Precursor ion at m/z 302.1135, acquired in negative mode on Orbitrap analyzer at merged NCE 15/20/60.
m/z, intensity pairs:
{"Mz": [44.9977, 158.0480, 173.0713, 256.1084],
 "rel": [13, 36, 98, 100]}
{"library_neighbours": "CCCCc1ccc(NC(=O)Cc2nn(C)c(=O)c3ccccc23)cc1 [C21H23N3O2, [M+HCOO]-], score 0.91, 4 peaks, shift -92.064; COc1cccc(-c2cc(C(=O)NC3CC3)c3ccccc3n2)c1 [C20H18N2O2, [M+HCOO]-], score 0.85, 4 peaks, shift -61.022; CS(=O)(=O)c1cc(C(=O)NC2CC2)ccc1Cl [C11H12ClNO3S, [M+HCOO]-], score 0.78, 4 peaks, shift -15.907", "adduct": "[M+HCOO]-", "formula": "C14H15N3O2", "groups": "urea, benzene ring, pyridine", "smiles": "Cn1c(=O)ccc2ccc(NC(=O)NC3CC3)cc21"}
